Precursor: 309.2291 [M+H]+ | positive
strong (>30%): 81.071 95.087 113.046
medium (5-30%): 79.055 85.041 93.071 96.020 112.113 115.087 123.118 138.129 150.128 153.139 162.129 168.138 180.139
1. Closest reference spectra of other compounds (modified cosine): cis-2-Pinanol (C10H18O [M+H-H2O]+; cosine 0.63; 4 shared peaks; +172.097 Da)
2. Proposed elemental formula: C16H28N4O2
3. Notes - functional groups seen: amide, alcohol
4. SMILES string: CC(C)(C)n1cc(C(=O)NC(CCO)C2CCCCC2)nn1
5. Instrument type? Bruker timsTOF Pro 2
6. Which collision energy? 40 eV
7. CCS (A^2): 183.1
